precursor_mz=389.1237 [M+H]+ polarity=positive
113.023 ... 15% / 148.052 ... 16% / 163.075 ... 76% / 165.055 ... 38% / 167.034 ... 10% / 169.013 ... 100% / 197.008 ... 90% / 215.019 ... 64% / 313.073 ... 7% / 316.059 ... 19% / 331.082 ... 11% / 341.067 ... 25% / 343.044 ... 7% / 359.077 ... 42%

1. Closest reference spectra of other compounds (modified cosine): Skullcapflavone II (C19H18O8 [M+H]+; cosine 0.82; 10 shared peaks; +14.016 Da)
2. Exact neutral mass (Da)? 388.1158
3. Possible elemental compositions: C16H31Cl2O2PS (+1.2 ppm), C20H20O8 (+1.6 ppm), C13H21Cl2F3N6 (+1.9 ppm), C11H20ClF3N8S (-2.1 ppm), C13H23ClF6N2S (-2.7 ppm); 77 CHNOPSFCl formulas within 5 ppm
4. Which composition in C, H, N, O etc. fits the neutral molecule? C20H20O8
5. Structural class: Flavonoids / O-methylated flavonoids
6. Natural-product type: Shikimates and Phenylpropanoids; Flavonoids; Flavones
7. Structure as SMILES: COc1ccc(-c2cc(=O)c3c(O)c(OC)c(OC)c(OC)c3o2)cc1OC
8. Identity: Demethylnobiletin
9. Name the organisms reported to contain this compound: Citrus reticulata, Citrus deliciosa and 14 more
10. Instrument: Orbitrap ID-X
11. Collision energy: NCE 60%
